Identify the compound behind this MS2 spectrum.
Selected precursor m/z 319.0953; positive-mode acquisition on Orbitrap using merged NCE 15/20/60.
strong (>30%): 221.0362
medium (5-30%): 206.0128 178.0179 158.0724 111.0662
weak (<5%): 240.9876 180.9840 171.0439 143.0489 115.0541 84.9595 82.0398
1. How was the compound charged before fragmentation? [M+H]+
2. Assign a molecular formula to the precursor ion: C15H16ClN4O2+
3. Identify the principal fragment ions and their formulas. 221.0362 C12H10ClO2+, 178.0179 C10H7ClO+, 111.0662 C4H7N4+
4. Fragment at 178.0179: C10H7ClO+
5. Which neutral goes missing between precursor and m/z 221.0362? C3H6N4
6. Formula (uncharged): C15H15ClN4O2
7. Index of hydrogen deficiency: 10
8. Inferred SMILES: COc1ccc(-c2ccc(CNc3n[nH]c(C)n3)o2)cc1Cl
